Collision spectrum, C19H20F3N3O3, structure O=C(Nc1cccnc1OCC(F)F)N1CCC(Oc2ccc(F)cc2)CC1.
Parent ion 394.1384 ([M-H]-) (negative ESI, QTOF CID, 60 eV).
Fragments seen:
strong (>30%): 111.024
medium (5-30%): 91.018 [C6H3O-] 135.018
weak (<5%): 108.030 133.042 146.048 [C8H6N2O-] 148.066 158.060 [C10H8NO-]
CCS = 218.2
